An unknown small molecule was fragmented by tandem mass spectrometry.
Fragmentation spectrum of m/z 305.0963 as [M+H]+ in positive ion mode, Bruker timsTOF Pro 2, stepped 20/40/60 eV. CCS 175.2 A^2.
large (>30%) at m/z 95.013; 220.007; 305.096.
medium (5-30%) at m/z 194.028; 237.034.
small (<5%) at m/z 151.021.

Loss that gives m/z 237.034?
C5H8
What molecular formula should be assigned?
C15H16N2O3S
rdbe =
9
SMILES:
C1CCC1CNC(=O)c1ccc(NC(=O)c2ccco2)s1
Identity:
N-{5-[(cyclobutylmethyl)carbamoyl]thiophen-2-yl}furan-2-carboxamide
